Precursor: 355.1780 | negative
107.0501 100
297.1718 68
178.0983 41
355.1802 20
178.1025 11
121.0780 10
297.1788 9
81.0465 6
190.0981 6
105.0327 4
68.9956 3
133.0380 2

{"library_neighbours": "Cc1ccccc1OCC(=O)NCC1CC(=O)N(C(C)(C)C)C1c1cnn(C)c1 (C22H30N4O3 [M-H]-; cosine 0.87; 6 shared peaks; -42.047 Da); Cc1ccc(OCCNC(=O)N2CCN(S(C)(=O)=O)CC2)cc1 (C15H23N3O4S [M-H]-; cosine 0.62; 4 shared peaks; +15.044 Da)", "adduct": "[M-H]-", "candidate_formulas": "C10H26FN8O3P (+0.9 ppm), C19H24N4O3 (+1.2 ppm), C18H29ClN2O3 (-3.9 ppm), C13H25N8O2P (+4.1 ppm), C17H23F3N4O (+8.1 ppm); 51 CHNOPSFCl formulas within 10 ppm", "formula": "C19H24N4O3", "groups": "amide; lactam; benzene ring; pyrazole", "smiles": "Cc1ccc(OCC(=O)NCC2CC(=O)N(C)C2c2cnn(C)c2)cc1", "instrument": "Bruker timsTOF Pro 2", "collision_energy": "20/40/60 eV combined", "ccs": "185.5"}
